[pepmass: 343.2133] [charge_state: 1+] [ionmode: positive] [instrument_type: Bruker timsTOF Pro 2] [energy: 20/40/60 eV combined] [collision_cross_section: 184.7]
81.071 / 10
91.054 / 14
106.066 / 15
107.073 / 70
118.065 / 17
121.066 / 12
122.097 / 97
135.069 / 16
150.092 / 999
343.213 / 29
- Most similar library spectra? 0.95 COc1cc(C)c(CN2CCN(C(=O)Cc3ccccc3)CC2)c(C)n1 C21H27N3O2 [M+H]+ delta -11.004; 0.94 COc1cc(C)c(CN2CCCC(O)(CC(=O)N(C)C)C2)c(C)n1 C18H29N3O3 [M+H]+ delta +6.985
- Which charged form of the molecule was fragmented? [M+H]+
- Possible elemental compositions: C19H26N4O2 (+1.3 ppm), C14H29F3N4S (-1.4 ppm), C11H30N6O4S (+3.2 ppm), C12H23FN10O (+5.8 ppm); 34 CHNOPSFCl formulas within 10 ppm
- Identify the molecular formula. C19H26N4O2
- What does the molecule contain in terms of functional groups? methoxy, tertiary amine, pyridine, pyrrolidine
- 2D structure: COc1cc(C)c(CN2CC3CCCC3(c3nnc(C)o3)C2)c(C)n1
